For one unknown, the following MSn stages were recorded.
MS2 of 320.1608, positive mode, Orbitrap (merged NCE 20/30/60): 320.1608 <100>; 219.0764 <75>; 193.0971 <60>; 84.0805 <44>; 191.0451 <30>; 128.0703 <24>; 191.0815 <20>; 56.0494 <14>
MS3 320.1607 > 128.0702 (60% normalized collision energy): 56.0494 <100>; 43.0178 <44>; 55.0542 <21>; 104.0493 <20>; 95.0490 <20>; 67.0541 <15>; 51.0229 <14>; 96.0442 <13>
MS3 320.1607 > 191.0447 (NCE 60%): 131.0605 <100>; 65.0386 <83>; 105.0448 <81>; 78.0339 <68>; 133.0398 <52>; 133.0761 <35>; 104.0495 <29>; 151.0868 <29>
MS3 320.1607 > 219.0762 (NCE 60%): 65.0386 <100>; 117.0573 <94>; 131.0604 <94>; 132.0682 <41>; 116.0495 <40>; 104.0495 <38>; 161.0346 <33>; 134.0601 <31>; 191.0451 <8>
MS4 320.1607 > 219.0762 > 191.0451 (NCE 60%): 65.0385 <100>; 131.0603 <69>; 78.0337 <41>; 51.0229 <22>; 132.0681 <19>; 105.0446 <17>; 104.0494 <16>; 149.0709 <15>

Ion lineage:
C16H22N3O4+ -(C10H12N2O2)-> C6H10NO2+
C16H22N3O4+ -(C7H15NO)-> C9H7N2O3+
C16H22N3O4+ -(C5H11NO)-> C11H11N2O3+ -(C2H4)-> C9H7N2O3+
1. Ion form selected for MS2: [M+H]+
2. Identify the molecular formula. C16H21N3O4
3. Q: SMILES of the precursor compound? COC(=O)c1cnc2c(c1)CCCN2C(=O)N1CCCC(O)C1
